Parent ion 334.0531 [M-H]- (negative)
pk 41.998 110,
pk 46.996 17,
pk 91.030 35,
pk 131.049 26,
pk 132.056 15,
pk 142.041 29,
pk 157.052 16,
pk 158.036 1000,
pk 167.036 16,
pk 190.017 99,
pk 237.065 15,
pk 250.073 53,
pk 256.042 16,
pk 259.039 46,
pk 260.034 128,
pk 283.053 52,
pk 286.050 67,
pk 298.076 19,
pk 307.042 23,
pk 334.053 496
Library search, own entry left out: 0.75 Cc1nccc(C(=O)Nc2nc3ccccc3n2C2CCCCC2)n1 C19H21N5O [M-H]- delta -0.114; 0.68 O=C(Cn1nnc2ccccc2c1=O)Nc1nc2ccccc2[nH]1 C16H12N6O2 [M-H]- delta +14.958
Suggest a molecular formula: C14H14ClN5OS
Precursor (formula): C14H13ClN5OS-
Substructures: thioether; benzene ring; imidazole; aryl chloride
SMILES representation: CSCCNc1cnn(-c2nc3ccccc3[nH]2)c(=O)c1Cl
MS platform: Orbitrap ID-X, MSn scans merged into one pseudo-MS2
Energy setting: merged NCE 20/30/40/60
